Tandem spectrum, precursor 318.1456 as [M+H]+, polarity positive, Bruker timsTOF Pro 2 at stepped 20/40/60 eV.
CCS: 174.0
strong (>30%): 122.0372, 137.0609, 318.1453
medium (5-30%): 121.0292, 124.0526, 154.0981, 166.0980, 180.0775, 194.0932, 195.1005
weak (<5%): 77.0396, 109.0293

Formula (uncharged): C16H19N3O4
Annotation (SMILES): COc1ccccc1OCC(=O)N1CCC(c2nc(C)no2)C1
Proper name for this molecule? 2-(2-methoxyphenoxy)-1-[3-(3-methyl-1,2,4-oxadiazol-5-yl)pyrrolidin-1-yl]ethan-1-one
